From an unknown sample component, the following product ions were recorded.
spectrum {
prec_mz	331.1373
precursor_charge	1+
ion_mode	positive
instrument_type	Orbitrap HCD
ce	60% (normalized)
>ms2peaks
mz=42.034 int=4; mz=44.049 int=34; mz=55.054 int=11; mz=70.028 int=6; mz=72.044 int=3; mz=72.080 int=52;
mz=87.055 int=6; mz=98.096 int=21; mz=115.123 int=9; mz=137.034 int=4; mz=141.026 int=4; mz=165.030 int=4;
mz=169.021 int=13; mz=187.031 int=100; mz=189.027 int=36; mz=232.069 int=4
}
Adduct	[M+H]+
Formula	C14H17F3N4O2
Smiles	CC(C)C1C(=O)NCCN1C(=O)Nc1ccc(C(F)(F)F)nc1
